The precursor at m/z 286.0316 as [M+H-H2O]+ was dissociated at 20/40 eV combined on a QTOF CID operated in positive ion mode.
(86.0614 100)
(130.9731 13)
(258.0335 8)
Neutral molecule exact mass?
303.0332
Formula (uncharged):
C12H14ClNO4S
Can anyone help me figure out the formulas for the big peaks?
258.0335 C11H13ClNO2S+; 130.9731 C5H4ClS+; 86.0614 C4H8NO+
Hydrogen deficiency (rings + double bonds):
6
Structure, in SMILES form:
O=C(O)C1COCCN1C(=O)CCc1ccc(Cl)s1
